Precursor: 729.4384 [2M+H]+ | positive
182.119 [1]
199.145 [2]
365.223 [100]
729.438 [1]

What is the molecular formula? C23H28N2O2
Fragment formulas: 365.223 C23H29N2O2+
Functional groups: methoxy; urea; benzene ring
Structure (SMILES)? COCC1(C2CCC2)CN(C(=O)NC2CC2c2ccc3ccccc3c2)C1
Which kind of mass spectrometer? Bruker timsTOF Pro 2
CE: 20 eV
Collision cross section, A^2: 279.0
